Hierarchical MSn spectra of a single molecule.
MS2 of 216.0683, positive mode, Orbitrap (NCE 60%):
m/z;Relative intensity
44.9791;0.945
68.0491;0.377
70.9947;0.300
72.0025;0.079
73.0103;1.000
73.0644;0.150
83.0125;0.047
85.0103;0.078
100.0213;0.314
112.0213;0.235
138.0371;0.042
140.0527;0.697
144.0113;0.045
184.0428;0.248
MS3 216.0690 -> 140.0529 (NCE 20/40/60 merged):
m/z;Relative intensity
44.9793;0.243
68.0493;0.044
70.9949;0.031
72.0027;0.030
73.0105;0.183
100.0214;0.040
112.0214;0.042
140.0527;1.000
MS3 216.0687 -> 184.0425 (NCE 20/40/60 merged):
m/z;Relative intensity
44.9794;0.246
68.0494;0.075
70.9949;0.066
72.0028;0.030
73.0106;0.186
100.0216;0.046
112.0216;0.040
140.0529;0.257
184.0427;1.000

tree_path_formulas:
C9H14NO3S+ -(C2H4O3)-> C7H10NS+
C9H14NO3S+ -(CH4O)-> C8H10NO2S+
{"adduct": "[M+H]+", "formula": "C9H13NO3S", "smiles": "c1(C(C)(C)OC)nc(C)c(C(=O)O)s1"}
